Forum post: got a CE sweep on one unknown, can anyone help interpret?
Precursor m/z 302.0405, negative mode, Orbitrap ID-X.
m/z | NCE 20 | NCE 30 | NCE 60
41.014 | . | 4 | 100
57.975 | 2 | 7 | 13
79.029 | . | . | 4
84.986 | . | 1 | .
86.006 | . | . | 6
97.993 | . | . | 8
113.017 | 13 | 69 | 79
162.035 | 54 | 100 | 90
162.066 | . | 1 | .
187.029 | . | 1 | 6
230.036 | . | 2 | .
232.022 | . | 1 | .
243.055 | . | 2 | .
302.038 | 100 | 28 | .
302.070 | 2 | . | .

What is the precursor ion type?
[M-H]-
Assigned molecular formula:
C14H10FN3O2S
Elucidated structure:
Cc1cnc(NC(=O)c2c[nH]c3c(F)cccc3c2=O)s1
